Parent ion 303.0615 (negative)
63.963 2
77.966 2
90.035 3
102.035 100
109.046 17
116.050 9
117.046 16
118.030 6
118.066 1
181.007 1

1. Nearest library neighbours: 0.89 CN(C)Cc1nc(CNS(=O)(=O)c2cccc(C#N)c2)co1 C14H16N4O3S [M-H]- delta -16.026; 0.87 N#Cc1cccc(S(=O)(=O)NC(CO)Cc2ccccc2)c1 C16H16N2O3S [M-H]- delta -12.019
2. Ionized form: [M-H]-
3. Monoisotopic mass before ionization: 304.0682
4. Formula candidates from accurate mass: C10H16F4N2S2 (-1.1 ppm), C15H13FN2O2S (+2.0 ppm), C20H10F2O (-3.9 ppm), C16H14FO3P (+7.6 ppm), C17H11F3O2 (-7.7 ppm); 64 CHNOPSFCl formulas within 10 ppm
5. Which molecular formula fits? C15H13FN2O2S
6. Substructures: nitrile, sulfonamide, benzene ring, aryl fluoride
7. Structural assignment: N#Cc1cccc(S(=O)(=O)NCCc2ccccc2F)c1
8. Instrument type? Bruker timsTOF Pro 2
9. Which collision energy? 60 eV
10. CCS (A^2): 167.5
